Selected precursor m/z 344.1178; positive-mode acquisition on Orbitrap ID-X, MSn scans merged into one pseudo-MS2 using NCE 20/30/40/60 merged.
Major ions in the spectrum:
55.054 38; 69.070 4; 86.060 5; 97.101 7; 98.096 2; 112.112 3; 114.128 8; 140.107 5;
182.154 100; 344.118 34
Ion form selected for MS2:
[M+H]+
Enter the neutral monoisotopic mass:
343.1106
Formula:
C17H23Cl2NO2
Elemental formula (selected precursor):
C17H24Cl2NO2+
Write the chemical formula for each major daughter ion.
182.154 C11H20NO+; 140.107 C8H14NO+; 114.128 C7H16N+; 112.112 C7H14N+; 97.101 C7H13+; 86.060 C4H8NO+; 69.070 C5H9+; 55.054 C4H7+
Rings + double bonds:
6
Resolved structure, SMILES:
CC1CC(C)CN(C(=O)CCCOc2ccc(Cl)cc2Cl)C1
